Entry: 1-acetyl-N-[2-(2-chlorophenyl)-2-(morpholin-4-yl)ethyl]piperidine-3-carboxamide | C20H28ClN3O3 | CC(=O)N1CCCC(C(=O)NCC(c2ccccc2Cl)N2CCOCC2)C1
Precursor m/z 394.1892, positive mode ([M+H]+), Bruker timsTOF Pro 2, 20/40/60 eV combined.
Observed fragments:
84.0810	307	C5H10N+
112.0760	999	C6H10NO+
126.0918	230	C7H12NO+
154.0423	76	C8H9ClN+
154.0869	292	C8H12NO2+
307.1208	444	C16H20ClN2O2+
394.1895	425	C20H29ClN3O3+
